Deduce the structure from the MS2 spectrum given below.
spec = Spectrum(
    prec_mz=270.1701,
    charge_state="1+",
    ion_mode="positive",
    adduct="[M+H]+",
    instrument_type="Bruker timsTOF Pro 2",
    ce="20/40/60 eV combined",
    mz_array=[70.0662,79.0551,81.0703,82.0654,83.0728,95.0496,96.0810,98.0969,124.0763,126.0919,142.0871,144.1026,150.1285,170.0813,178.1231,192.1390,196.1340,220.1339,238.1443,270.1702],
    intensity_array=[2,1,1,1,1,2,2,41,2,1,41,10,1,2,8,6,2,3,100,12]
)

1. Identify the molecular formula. C14H23NO4
2. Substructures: carboxylic acid, amide, methoxy, piperidine
3. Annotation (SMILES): O(C)C1(CC(=O)N2CCCC(C)(C(=O)O)C2)CCC1
